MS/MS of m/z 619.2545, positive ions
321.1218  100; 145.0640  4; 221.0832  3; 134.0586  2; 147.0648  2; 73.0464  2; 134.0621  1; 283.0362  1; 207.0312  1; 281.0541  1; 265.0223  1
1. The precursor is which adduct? [2M+Na]+
2. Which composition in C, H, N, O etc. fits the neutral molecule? C17H18N2O3
3. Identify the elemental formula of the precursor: C34H36N4NaO6+
4. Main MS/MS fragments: 321.1218 C17H18N2NaO3+, 145.0640 C10H9O+
5. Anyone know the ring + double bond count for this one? 10
6. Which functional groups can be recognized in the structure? urea, benzene ring, furan
7. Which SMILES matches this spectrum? Cc1c(CNC(=O)N(C)Cc2ccco2)oc2ccccc12
8. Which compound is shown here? 3-[(furan-2-yl)methyl]-3-methyl-1-[(3-methyl-1-benzofuran-2-yl)methyl]urea
9. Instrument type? Bruker timsTOF Pro 2
10. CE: 60 eV
11. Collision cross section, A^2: 233.2
